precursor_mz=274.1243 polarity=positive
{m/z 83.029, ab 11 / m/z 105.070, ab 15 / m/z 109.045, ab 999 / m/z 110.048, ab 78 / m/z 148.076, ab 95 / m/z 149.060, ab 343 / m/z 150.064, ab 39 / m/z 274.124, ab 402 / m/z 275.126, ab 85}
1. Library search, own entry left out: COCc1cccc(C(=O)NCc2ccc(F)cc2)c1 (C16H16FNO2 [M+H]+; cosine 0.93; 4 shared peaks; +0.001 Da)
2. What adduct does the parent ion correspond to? [M+H]+
3. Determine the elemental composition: C16H16FNO2
4. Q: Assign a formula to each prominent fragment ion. 149.060 C9H9O2+, 148.076 C9H10NO+, 109.045 C7H6F+
5. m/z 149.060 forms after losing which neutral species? C7H8FN
6. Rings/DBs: 9
7. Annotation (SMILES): Cc1ccc(C(=O)NCc2ccc(F)cc2)cc1CO
8. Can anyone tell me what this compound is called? N-[(4-fluorophenyl)methyl]-3-(hydroxymethyl)-4-methylbenzamide
9. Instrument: Bruker timsTOF Pro 2
10. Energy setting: 20 eV
11. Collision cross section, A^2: 167.3
